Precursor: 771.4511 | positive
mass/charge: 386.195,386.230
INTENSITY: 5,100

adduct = [2M+H]+
formula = C19H27N7O2
fragments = 386.230 C19H28N7O2+
instrument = Bruker timsTOF Pro 2
collision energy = 40 eV
ccs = 281.4
